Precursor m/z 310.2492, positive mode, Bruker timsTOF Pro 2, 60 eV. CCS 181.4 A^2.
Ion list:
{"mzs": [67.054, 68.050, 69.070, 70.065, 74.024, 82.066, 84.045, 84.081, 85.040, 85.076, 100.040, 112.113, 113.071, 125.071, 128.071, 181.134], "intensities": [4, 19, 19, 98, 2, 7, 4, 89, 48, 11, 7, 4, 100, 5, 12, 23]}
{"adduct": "[M+H]+", "formula": "C17H31N3O2", "smiles": "CCOC1CCN(C(=O)NC2CCN(C3CCCC3)C2)CC1"}
